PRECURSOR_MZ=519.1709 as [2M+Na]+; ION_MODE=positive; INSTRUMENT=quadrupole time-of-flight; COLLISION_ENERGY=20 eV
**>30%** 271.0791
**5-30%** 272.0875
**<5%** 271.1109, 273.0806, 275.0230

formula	C11H12N4O3
rdbe	8
